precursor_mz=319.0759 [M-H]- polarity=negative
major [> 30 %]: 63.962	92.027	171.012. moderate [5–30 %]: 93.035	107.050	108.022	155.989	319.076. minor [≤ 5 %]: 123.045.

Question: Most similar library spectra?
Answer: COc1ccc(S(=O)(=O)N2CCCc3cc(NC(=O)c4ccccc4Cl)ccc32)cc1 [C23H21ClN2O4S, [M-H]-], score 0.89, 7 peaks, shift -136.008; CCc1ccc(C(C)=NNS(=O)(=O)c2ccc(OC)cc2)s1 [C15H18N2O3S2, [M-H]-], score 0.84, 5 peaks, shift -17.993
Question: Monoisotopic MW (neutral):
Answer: 320.0831
Question: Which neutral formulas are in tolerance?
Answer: C15H16N2O4S (+0.3 ppm), C18H12F4O (+2.3 ppm), C12H14F2N2O6 (+3.7 ppm); 43 CHNOPSFCl formulas within 5 ppm
Question: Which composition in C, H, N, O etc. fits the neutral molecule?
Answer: C15H16N2O4S
Question: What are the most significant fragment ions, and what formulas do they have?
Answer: 171.012 C7H7O3S-, 155.989 C6H4O3S-, 107.050 C7H7O-, 93.035 C6H5O-, 92.027 C6H4O-, 63.962 O2S-
Question: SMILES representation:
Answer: COc1ccc(S(=O)(=O)NNC(=O)c2ccccc2C)cc1
Question: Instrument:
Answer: Orbitrap ID-X, MSn scans merged into one pseudo-MS2
Question: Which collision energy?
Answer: stepped or merged NCE 20/30/40/60
